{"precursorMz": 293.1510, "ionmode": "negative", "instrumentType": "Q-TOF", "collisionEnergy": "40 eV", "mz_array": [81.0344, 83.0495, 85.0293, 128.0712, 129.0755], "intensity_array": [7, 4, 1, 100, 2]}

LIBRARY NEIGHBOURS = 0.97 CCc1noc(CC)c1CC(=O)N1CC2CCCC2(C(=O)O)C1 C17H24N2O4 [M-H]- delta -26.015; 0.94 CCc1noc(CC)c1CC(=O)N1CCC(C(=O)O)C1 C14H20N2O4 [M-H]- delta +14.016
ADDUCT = [M-H]-
CANDIDATE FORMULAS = C15H22N2O4 (+1.1 ppm), C16H18N6 (-3.5 ppm), C13H27O5P (-4.5 ppm), C15H23ClN4 (-9.7 ppm); 21 CHNOPSFCl formulas within 10 ppm
FORMULA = C15H22N2O4
FRAGMENTS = 128.0712 C6H10NO2-, 83.0495 C5H7O-, 81.0344 C5H5O-
SMILES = CCc1noc(CC)c1CC(=O)N1CCC(C)(C(=O)O)C1
